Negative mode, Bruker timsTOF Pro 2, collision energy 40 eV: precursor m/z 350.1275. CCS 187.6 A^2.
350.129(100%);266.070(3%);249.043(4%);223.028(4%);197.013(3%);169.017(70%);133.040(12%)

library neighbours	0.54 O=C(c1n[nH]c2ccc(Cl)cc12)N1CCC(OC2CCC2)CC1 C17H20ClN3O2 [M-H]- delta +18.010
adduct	[M-H]-
candidate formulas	C17H22ClN3O3 (-0.5 ppm), C10H21F4N5O2S (-1.2 ppm), C13H26ClN5S2 (+8.4 ppm); 63 CHNOPSFCl formulas within 10 ppm
formula	C17H22ClN3O3
smiles	CC(C)(C)C(=O)N1CCCC1C(=O)Nc1ccc(C(N)=O)c(Cl)c1
